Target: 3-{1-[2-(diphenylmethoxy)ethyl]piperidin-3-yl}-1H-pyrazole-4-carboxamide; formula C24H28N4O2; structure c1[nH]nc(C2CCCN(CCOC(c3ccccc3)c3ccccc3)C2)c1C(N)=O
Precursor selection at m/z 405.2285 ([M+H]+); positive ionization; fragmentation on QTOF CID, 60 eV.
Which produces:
| m/z | rel. int. | ion |
|---|---|---|
| 128.063 | 2 |  |
| 141.071 | 3 |  |
| 151.055 | 6 |  |
| 152.063 | 69 |  |
| 165.071 | 69 | C13H9+ |
| 166.078 | 31 | C13H10+ |
| 167.086 | 100 | C13H11+ |
Ion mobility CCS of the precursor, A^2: 199.0
